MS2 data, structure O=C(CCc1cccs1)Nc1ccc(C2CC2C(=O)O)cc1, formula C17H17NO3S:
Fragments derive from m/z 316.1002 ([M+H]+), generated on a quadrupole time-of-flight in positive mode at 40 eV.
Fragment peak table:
97.011;1000 = C5H5S+, 132.081;156 = C9H10N+, 178.087;126 = C10H12NO2+, 111.027;84 = C6H7S+, 160.076;73 = C10H10NO+, 142.066;64 = C10H8N+, 115.055;47 = C9H7+, 93.058;45 = C6H7N+, 117.058;28 = C8H7N+
CCS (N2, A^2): 181.1
